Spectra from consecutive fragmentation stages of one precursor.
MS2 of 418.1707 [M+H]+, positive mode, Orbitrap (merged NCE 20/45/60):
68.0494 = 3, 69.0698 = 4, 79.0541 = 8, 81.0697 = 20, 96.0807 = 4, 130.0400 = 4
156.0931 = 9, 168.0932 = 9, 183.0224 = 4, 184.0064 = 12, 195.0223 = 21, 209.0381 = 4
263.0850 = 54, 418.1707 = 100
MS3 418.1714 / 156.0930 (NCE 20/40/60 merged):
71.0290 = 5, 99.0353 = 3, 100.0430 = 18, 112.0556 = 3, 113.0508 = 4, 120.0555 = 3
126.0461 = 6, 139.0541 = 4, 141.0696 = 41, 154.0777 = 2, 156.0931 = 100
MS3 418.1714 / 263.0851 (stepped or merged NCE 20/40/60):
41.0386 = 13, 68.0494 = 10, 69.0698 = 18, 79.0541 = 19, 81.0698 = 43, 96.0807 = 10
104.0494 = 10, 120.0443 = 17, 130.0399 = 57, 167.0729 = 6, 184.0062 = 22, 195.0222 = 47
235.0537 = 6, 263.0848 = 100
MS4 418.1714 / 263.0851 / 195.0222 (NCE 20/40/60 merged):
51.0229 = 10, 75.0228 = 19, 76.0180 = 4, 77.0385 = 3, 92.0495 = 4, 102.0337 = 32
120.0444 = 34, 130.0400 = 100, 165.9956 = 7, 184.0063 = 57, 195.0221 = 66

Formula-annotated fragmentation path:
C20H25FN5O2S+, minus C13H14N2O2S gives C7H11FN3+
C20H25FN5O2S+, minus C7H10FN3 gives C13H15N2O2S+, minus C5H8 gives C8H7N2O2S+
Based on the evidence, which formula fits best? C20H24FN5O2S. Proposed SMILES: CCc1ncnc(N(C)CC2CCN(C3=NS(=O)(=O)c4ccccc43)CC2)c1F.
